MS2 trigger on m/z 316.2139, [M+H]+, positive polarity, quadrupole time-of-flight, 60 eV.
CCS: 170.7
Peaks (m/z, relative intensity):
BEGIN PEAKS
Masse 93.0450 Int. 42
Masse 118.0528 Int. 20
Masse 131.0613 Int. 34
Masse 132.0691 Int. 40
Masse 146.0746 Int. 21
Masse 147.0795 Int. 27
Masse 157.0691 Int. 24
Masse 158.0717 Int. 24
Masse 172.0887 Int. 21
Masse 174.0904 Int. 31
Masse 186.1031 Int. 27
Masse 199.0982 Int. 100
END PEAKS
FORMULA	C17H25N5O
GROUPS	alcohol, tertiary amine, aniline nitrogen, pyridine, piperazine, pyrazole
SMILES	Cc1cnn(-c2cccc(N3CC(C)N(CCO)C(C)C3)n2)c1
